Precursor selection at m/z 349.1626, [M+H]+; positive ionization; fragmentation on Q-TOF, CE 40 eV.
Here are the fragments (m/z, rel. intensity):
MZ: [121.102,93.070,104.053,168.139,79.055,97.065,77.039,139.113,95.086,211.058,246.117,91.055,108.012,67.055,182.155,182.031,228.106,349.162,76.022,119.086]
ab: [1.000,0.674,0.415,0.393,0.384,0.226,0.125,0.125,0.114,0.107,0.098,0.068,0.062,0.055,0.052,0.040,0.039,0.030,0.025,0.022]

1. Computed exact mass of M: 348.1541
2. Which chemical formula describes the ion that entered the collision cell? C15H29N2O3S2+
3. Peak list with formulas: 168.139 C10H18NO+, 139.113 C9H15O+, 121.102 C9H13+, 104.053 C4H10NS+, 97.065 C6H9O+, 93.070 C7H9+, 79.055 C6H7+, 77.039 C6H5+
4. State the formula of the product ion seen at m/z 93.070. C7H9+
5. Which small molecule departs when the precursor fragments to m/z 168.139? C5H11NO2S2
6. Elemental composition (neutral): C15H28N2O3S2
7. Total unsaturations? 3
8. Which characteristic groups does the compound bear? secondary amine, sulfonamide, thioether
9. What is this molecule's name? N-[2-(thiomorpholine-4-sulfonyl)ethyl]-1-oxaspiro[4.5]decan-8-amine
10. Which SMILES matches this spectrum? O=S(=O)(CCNC1CCC2(CCCO2)CC1)N1CCSCC1
